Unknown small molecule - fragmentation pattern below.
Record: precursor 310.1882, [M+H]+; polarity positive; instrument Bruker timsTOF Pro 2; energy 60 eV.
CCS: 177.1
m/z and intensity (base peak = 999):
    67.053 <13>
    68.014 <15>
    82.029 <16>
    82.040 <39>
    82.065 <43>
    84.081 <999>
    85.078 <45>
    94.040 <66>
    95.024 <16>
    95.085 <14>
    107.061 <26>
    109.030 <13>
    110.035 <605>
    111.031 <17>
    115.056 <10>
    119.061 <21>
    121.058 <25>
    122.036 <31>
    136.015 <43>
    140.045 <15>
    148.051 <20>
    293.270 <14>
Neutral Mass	309.1801
Precursor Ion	C14H24N5O3+
Fragments	136.015 C5H2N3O2+, 122.036 C5H4N3O+, 110.035 C4H4N3O+, 94.040 C4H4N3+, 84.081 C5H10N+, 82.065 C5H8N+, 82.040 C3H4N3+
Diagnostic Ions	84.081 = tetrahydropyridinium (piperidine type)
Formula	C14H23N5O3
Rdbe	6
Groups	ester; aniline nitrogen; urea; piperidine; imidazole
Smiles	CCNC(=O)N1CCC(n2cnc(C(=O)OCC)c2N)CC1
